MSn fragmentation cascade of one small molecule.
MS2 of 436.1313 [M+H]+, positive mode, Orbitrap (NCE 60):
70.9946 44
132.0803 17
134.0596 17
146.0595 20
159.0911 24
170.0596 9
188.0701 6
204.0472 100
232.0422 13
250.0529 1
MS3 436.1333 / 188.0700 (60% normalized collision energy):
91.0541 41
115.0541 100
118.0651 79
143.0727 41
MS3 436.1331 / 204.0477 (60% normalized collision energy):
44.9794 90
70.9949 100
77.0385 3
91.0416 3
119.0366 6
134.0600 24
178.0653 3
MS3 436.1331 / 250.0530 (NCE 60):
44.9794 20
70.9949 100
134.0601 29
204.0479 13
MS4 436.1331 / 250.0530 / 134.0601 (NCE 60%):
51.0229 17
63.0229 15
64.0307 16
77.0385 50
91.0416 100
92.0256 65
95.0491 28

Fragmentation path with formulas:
C23H22N3O4S+, minus C12H12N2O3 gives C11H10NOS+
{"formula": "C23H21N3O4S", "smiles": "c1(-c2nc(CC(=O)NC(Cc3c[nH]c4ccccc34)C(=O)O)cs2)cccc(OC)c1"}
